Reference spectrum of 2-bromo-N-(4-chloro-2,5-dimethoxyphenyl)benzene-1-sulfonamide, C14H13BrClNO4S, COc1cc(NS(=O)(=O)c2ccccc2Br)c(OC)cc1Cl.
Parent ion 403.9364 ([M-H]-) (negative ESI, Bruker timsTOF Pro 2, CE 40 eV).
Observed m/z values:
78.919	29	Br-
293.961	13	C12H9BrNOS-
293.964	10
293.969	17
309.913	2
373.891	100	C12H6BrClNO4S-
